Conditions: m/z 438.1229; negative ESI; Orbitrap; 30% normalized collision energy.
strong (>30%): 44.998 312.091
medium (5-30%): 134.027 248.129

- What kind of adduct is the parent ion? [M+HCOO]-
- Assign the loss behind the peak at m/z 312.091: C6H6O3
- What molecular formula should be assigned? C19H23NO6S
- Assigned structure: COc1ccc(CC(=O)N2CCC(S(=O)(=O)Cc3ccco3)C2)cc1OC
